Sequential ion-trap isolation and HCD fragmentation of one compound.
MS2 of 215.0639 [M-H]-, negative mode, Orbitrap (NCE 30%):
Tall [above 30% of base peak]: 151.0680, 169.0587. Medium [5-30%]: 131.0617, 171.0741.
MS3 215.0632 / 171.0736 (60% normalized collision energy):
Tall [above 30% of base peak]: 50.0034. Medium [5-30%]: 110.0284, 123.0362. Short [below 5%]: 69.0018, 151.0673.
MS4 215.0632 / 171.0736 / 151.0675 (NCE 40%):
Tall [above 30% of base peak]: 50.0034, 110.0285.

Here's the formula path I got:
C9H9F2N2O2-, minus CO2 gives C8H9F2N2-, minus FH gives C8H8FN2-
1. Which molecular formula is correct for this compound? C9H10F2N2O2
2. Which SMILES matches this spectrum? O=C(O)c1c(C(F)F)nc2n1CCCC2
